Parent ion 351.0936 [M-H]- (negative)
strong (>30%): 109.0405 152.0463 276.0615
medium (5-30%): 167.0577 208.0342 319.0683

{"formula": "C15H17FN4O3S", "fragments": "319.0683 C14H12FN4O2S-, 276.0615 C13H11FN3OS-, 109.0405 C5H5N2O-", "smiles": "COC(=O)NC(C)(C)C(=O)Nc1nnc(Cc2ccc(F)cc2)s1", "instrument": "Bruker timsTOF Pro 2", "collision_energy": "40 eV", "ccs": "190.1"}
